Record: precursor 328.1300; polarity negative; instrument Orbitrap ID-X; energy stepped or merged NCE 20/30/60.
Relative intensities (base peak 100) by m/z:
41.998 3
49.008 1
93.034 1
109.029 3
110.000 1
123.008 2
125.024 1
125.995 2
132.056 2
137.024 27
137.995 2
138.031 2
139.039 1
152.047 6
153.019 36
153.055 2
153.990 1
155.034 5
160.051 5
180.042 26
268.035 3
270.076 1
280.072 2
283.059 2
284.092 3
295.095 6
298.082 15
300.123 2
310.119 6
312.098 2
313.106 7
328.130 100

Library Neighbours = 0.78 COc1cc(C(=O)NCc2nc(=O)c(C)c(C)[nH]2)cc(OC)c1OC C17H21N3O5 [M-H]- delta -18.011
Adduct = [M-H]-
Neutral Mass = 329.1376
Formula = C17H19N3O4
Precursor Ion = C17H18N3O4-
Fragments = 313.106 C16H15N3O4-, 298.082 C15H12N3O4-, 295.095 C16H13N3O3-
Groups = amide; methoxy; benzene ring; pyridine
Smiles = COc1cc(C(=O)NN=C(C)c2cccnc2)cc(OC)c1OC
